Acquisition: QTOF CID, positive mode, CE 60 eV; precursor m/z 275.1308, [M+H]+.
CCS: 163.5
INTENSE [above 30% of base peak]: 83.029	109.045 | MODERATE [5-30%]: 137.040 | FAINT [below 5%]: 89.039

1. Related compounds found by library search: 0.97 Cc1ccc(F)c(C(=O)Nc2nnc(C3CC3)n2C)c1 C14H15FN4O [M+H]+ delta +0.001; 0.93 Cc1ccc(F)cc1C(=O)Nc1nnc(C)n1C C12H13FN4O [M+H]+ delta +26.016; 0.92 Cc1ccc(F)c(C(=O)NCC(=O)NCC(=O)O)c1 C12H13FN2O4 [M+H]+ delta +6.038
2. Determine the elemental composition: C14H15FN4O
3. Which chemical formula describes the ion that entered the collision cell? C14H16FN4O+
4. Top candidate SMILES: Cc1ccc(C(=O)Nc2nnc3n2CCCC3)cc1F
